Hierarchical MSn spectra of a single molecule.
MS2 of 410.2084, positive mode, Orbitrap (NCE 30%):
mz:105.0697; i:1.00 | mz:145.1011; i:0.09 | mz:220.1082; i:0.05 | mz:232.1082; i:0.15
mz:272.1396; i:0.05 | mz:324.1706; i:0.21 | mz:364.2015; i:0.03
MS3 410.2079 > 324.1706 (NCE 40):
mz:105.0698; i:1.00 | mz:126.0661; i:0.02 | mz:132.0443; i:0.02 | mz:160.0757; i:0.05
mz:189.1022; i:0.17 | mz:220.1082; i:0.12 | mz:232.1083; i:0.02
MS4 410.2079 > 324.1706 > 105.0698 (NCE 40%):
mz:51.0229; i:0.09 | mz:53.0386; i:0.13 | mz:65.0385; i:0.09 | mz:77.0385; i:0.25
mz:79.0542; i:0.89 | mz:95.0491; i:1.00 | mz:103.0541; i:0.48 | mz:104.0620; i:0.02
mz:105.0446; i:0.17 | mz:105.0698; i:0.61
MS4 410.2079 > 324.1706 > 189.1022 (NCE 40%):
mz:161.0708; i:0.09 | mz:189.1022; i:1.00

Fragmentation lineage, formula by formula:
C23H28N3O4+ -(C4H6O2)-> C19H22N3O2+ -(C11H13N3O2)-> C8H9+
1. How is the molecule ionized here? [M+H]+
2. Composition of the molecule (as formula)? C23H27N3O4
3. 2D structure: Cc1ccc(Cn2nc(CCCc3ccc(OC(C)(C)C(=O)O)cc3)[nH]c2=O)cc1
